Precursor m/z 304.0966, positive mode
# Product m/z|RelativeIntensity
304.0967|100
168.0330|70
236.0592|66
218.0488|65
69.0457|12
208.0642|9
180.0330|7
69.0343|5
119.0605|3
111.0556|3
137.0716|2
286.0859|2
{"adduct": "[M+H]+", "formula": "C14H14ClN5O", "smiles": "Cc1nc(NC2CC(O)C2n2cccn2)c(Cl)cc1C#N", "instrument": "Bruker timsTOF Pro 2", "collision_energy": "20 eV", "ccs": "167.9"}
